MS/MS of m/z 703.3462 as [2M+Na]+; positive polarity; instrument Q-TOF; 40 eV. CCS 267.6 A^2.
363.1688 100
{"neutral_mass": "340.1787", "formula": "C20H24N2O3"}
